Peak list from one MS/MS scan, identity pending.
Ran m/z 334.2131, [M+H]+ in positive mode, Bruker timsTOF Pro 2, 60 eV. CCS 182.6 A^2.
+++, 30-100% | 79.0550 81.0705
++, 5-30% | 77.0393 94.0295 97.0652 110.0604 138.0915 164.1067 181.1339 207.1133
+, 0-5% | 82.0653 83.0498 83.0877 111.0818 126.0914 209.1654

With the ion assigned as [M+H]+, the free molecule has mass 334.2131 - 1.0073 = 333.2058.
At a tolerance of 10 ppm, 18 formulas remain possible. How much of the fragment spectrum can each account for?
C11H27N9OS -0.3 ppm, 98%
C18H27N3O3 +1.7 ppm, 99%
C12H28N7O2P +4.8 ppm, 96%
C14H23N9O +9.8 ppm, 96%
Fragment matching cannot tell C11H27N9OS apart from C18H27N3O3; the correct formula is C18H27N3O3 (+1.7 ppm, RDBE 7).
Here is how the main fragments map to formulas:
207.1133 C11H15N2O2+, loss of C7H13NO
181.1339 C10H17N2O+, loss of C8H11NO2
164.1067 C10H14NO+, loss of C8H14N2O2
138.0915 C8H12NO+, loss of C10H16N2O2
110.0604 C6H8NO+, loss of C12H20N2O2
94.0295 C5H4NO+, loss of C13H24N2O2
81.0705 C6H9+, loss of C12H19N3O3
79.0550 C6H7+, loss of C12H21N3O3
77.0393 C6H5+, loss of C12H23N3O3
The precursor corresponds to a C18H27N3O3 species with structure C1CN(C(=O)C2(CCOC)CCC2)CCC1NC(=O)c1ccc[nH]1.
